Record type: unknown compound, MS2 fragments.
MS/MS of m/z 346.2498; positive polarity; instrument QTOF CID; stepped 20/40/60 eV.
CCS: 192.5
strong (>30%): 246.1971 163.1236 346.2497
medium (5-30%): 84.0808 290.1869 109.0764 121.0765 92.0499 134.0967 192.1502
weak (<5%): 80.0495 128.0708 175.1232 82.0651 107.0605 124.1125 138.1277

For [M+H]+ the neutral molecule weighs 346.2498 - 1.0073 = 345.2425.
Accurate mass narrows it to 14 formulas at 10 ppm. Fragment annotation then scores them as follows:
C13H31N9S +0.6 ppm, 59%
C20H31N3O2 +2.6 ppm, 100%
C13H28FN9O +7.1 ppm, 91%
C20H31N3O2 (+2.6 ppm, RDBE 7) gives the best fit to the product ions.
What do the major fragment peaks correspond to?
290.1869 C16H24N3O2+, loss of butene (C4H8)
246.1971 C15H24N3+, loss of a Boc group, as isobutene + CO2 (C5H8O2)
163.1236 C10H15N2+, loss of C10H17NO2
109.0764 C6H9N2+, loss of C14H23NO2
84.0808 C5H10N+, loss of C15H22N2O2; tetrahydropyridinium (piperidine type)
Suggested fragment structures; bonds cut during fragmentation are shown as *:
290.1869 *N(Cc1ccccn1)C1CCN(C(=O)OC(C)(C)C)CC1
246.1971 *N1CCC(N(Cc2ccccn2)CC2CC2)CC1
163.1236 *N(Cc1ccccn1)CC1CC1
109.0764 *N(*)Cc1ccccn1
Answer: C20H31N3O2, CC(C)(C)OC(=O)N1CCC(N(Cc2ccccn2)CC2CC2)CC1
